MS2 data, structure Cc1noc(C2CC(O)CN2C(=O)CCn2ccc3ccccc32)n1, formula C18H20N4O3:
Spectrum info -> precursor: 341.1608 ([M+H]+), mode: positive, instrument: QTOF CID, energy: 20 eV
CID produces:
Peak m/z | RelativeIntensity
:--- | :---
86.0603 | 25.9
130.0655 | 39.2
170.0929 | 29.2
172.0762 | 19.1
224.1032 | 8.1
239.1179 | 3.7
257.1288 | 10.9
341.1617 | 100.0
Ion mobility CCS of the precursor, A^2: 176.2
